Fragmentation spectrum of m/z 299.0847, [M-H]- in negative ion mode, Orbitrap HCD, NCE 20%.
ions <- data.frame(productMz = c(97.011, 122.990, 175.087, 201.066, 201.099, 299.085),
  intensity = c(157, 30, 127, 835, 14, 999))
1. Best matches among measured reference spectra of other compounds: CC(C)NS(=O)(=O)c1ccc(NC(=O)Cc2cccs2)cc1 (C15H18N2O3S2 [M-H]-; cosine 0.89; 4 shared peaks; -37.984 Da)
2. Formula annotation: C16H16N2O2S
3. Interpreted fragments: 201.066 C11H9N2O2-, 175.087 C10H11N2O-, 97.011 C5H5S-
4. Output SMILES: CCN1C(=O)Cc2cc(NC(=O)Cc3cccs3)ccc21
5. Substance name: N-(1-ethyl-2-oxoindolin-5-yl)-2-(thiophen-2-yl)acetamide
